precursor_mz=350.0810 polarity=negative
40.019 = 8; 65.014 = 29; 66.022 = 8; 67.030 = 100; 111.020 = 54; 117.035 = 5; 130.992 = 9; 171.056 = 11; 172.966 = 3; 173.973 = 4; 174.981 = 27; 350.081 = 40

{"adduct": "[M-H]-", "formula": "C15H17N3O5S", "precursor_ion": "C15H16N3O5S-", "fragments": "111.020 C4H3N2O2-; 67.030 C3H3N2-; 65.014 C3HN2-", "groups": "carboxylic acid, methoxy, sulfonamide, benzene ring, pyrazole", "smiles": "COc1ccccc1CN(C1CC1)S(=O)(=O)c1[nH]ncc1C(=O)O", "instrument": "Orbitrap ID-X, MSn scans merged into one pseudo-MS2", "collision_energy": "merged NCE 20/30/40/60"}
